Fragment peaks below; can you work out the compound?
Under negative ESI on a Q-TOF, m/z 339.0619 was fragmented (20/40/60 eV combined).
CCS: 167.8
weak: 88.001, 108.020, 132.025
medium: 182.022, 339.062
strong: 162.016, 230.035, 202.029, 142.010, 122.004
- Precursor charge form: [M-H]-
- what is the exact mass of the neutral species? 340.0696
- Main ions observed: 230.035 C9H4F4N3-; 108.020 C4H2N3O-
- Chemical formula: C13H8F4N6O
- Number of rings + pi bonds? 11
- Substructures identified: amide, benzene ring, pyrazole, trifluoromethyl, aryl fluoride
- Deduced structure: O=C(Nc1cn[nH]c1)c1nnn(-c2cccc(F)c2)c1C(F)(F)F
